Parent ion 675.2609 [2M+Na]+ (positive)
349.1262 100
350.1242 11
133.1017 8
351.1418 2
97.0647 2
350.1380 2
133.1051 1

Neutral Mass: 326.1354
Formula: C15H17F3N4O
Smiles: N#Cc1ccc(C(F)(F)F)nc1NCCNC(=O)C1CCCC1
Instrument: Bruker timsTOF Pro 2
Collision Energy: 60 eV
Ccs: 259.8
